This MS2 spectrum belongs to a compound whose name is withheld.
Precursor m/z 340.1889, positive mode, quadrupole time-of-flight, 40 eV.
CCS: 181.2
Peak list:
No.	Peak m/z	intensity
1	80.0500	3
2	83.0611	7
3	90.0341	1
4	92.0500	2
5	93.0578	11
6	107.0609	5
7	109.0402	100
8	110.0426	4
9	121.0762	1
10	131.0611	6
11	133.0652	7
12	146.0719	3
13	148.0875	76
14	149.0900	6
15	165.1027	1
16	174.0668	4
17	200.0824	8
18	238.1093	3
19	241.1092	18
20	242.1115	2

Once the [M+H]+ adduct is accounted for, M = 340.1889 - 1.0073 = 339.1816 Da.
Candidates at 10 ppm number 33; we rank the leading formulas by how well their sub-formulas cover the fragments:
C14H22FN7O2 -0.8 ppm, 95%
C17H21N7O +2.6 ppm, 95%
C16H25N3O5 +6.5 ppm, 92%
C15H26N5O2P -2.3 ppm, 87%
C14H25N7OS -7.4 ppm, 85%
Rather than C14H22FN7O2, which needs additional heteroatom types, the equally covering C17H21N7O is selected (+2.6 ppm, RDBE 11).
Going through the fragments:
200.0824 C11H10N3O+, loss of C6H12N4
148.0875 C8H10N3+, loss of C9H12N4O
109.0402 C5H5N2O+, loss of C12H17N5
93.0578 C6H7N+, loss of C11H15N6O
83.0611 C4H7N2+, loss of C13H15N5O
Cleavage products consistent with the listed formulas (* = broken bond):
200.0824 *c1cccc(NC(=O)c2cn(*)nc2C)c1
109.0402 *C(=O)c1cn(*)nc1C
93.0578 *Nc1cccc(*)c1
83.0611 *c1cn(*)nc1C
Identified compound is 1-tert-butyl-3-methyl-N-[3-(5-methyl-1H-1,2,3,4-tetrazol-1-yl)phenyl]-1H-pyrazole-4-carboxamide; C17H21N7O; Cc1nn(C(C)(C)C)cc1C(=O)Nc1cccc(-n2nnnc2C)c1
